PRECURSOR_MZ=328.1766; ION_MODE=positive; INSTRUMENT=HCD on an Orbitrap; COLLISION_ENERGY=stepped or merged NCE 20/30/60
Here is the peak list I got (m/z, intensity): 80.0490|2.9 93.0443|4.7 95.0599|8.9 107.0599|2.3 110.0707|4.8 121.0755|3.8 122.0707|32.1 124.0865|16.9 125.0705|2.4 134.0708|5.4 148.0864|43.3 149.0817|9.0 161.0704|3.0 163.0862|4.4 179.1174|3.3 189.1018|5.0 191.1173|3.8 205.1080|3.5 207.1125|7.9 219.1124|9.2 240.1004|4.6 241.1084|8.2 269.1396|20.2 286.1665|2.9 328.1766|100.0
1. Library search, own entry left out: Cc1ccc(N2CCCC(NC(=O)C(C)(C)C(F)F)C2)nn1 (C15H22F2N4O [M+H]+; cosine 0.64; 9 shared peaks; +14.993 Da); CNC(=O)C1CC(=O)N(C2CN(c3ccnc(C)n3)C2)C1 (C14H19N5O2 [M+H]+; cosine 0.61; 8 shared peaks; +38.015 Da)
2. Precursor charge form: [M+H]+
3. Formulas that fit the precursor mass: C17H21N5O2 (-0.6 ppm), C14H30FNO2S2 (-2.7 ppm), C14H27F2NO3S (+4.1 ppm); 14 CHNOPSFCl formulas within 5 ppm
4. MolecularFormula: C17H21N5O2
5. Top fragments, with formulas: 148.0864 C8H10N3+; 124.0865 C6H10N3+; 122.0707 C6H8N3+
6. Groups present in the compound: amide
7. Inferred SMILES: Cc1ccc(N2CC(N(C)C(=O)c3noc4c3CCCC4)C2)nn1
